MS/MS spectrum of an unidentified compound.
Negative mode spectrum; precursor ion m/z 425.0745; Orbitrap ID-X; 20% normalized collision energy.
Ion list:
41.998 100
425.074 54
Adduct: [M-H]-
Neutral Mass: 426.0820
Formula: C20H18N4O3S2
Smiles: CCc1nc(-c2cccc(-c3noc(CNS(=O)(=O)c4ccccc4)n3)c2)cs1
Name: N-({3-[3-(2-ETHYL-1,3-THIAZOL-4-YL)PHENYL]-1,2,4-OXADIAZOL-5-YL}METHYL)BENZENESULFONAMIDE
